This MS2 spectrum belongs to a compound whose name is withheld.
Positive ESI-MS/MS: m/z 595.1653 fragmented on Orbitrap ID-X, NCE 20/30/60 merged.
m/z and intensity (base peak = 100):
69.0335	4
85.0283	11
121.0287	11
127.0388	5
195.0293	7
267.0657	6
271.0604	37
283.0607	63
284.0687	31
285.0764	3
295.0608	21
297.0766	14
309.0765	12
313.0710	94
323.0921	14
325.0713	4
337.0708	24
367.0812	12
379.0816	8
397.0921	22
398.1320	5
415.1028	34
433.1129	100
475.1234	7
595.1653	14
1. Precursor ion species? [M+H]+
2. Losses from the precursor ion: C6H10O5 (an anhydrohexose) to 433.1129, C6H12O6 (a hexose) to 415.1028
3. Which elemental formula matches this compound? C27H30O15
4. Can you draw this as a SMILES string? O=c1cc(-c2ccc(O)cc2)oc2c(C3OC(CO)C(O)C(O)C3O)c(O)c(C3OC(CO)C(O)C(O)C3O)c(O)c12
5. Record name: Vicenin 2
